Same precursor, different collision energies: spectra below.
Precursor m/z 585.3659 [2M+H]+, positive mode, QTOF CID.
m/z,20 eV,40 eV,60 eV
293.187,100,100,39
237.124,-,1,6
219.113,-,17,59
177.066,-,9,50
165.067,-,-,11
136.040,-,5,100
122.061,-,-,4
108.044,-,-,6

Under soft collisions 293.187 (C16H25N2O3+) leads; under hard collisions 136.040 (C7H6NO2+) leads.
For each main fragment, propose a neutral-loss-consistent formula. 293.187 C16H25N2O3+; 219.113 C12H15N2O2+; 177.066 C9H9N2O2+; 165.067 C8H9N2O2+; 136.040 C7H6NO2+
Molecular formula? C16H24N2O3
Structural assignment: CC(C)COC1CCN(C(=O)c2ccn(C)c(=O)c2)CC1
